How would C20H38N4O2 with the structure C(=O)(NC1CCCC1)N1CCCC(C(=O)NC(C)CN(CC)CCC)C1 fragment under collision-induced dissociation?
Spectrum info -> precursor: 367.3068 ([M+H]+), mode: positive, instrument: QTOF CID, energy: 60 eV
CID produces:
Ion m/z | RelativeIntensity % | label
86.0974 | 38 | C5H12N+
94.0664 | 55 | C6H8N+
126.0922 | 100 | C7H12NO+
128.1441 | 32 | C8H18N+
137.0718 | 86 | C7H9N2O+
140.1079 | 41 | C8H14NO+
152.1078 | 29 | C9H14NO+
195.1135 | 59 | C10H15N2O2+
